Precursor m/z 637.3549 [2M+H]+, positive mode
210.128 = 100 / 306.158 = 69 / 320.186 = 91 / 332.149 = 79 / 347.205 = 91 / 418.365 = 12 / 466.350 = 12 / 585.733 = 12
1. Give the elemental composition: C18H23FN2O2
2. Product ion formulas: 210.128 C15H16N+
3. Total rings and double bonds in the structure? 8
4. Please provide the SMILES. O=C(C1C2CNCC21)N1CCC(OCc2ccc(F)cc2)CC1
5. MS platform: Bruker timsTOF Pro 2
6. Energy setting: 40 eV
7. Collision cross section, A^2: 243.9
